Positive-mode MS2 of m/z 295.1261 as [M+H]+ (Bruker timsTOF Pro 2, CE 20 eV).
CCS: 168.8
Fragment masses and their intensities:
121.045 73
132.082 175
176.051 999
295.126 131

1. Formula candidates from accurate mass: C10H14N8O3 (-0.2 ppm), C7H18ClF3N6O (+1.9 ppm), C15H16F2N2O2 (+2.9 ppm), C11H23N2O3PS (+7.2 ppm); 31 CHNOPSFCl formulas within 10 ppm
2. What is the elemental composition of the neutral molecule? C15H16F2N2O2
3. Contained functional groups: alcohol; tertiary amine; benzene ring; pyrrolidine; aryl fluoride
4. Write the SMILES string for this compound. OCC1CC(F)CN1Cc1ncc(-c2ccc(F)cc2)o1
